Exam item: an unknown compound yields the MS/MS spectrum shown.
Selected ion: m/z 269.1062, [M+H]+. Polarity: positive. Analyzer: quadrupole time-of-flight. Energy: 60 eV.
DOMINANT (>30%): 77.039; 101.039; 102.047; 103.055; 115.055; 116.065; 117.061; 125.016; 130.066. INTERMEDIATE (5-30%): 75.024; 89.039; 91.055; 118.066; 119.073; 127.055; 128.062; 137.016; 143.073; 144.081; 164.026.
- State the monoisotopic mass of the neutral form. 268.0979
- Formula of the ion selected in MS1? C13H18ClN2O2+
- Label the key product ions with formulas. 130.066 C9H8N+; 125.016 C7H6Cl+; 115.055 C9H7+; 103.055 C8H7+; 77.039 C6H5+
- Propose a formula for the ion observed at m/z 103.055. C8H7+
- Precursor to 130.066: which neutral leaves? C4H10ClNO2
- Class-specific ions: 125.016 = chlorobenzyl; 91.055 = benzyl/tropylium; 77.039 = phenyl
- From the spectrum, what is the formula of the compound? C13H17ClN2O2
- Unsaturation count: 6
- Which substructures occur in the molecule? amide; methoxy; secondary amine; benzene ring; piperazine; aryl chloride
- Elucidated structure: COCC(=O)N1CCNC(c2ccccc2Cl)C1
